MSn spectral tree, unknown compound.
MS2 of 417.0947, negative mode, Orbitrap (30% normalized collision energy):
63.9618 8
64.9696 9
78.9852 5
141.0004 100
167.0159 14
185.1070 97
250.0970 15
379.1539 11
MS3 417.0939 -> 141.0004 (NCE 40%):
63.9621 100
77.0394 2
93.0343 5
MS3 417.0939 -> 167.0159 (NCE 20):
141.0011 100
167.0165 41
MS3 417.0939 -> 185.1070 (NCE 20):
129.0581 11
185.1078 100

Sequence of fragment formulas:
C20H21N2O4S2- -(C8H8O4S2)-> C12H13N2-
{"adduct": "[M-H]-", "formula": "C20H22N2O4S2", "smiles": "c1cccc2[nH]cc(CCNC3CS(=O)(=O)CC3S(=O)(=O)c3ccccc3)c12"}
